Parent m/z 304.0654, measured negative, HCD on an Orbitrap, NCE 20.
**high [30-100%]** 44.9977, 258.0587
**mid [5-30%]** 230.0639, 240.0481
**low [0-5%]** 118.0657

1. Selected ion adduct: [M+HCOO]-
2. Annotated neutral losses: CH2O2 (formic acid from the adduct) to 258.0587
3. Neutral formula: C14H13NO2S
4. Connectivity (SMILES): O=C(NC1c2ccccc2CC1O)c1ccsc1
